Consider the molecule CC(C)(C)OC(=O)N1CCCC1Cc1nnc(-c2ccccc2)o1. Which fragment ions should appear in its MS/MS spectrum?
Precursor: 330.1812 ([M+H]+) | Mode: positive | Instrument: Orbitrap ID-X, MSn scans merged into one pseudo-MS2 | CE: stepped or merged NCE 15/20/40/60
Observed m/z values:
Moderate: 119.0603 [C7H7N2+] 95.0490 [C6H7O+] 274.1185 [C14H16N3O3+] 77.0385 [C6H5+] 105.0334
Major: 70.0650 [C4H8N+] 230.1288 [C13H16N3O+] 161.0708 [C9H9N2O+]
